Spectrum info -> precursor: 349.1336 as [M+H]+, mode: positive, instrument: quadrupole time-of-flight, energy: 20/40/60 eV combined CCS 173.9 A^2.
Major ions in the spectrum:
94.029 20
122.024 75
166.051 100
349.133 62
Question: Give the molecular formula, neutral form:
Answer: C16H20N4O3S
Question: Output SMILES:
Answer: Cc1csc(N2CCN(C(=O)c3cccnc3OCCO)CC2)n1
